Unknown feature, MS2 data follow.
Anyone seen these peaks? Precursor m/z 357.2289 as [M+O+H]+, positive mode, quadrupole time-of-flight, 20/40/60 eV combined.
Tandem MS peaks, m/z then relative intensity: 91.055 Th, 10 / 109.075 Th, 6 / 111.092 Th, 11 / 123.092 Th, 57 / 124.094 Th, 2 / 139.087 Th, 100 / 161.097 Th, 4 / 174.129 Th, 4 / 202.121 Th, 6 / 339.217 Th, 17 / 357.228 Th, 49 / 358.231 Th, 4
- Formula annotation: C20H28N4O
- Suggested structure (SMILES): Cc1nn(C)c(C)c1CNC(=O)C1CN(Cc2ccccc2)CC1C
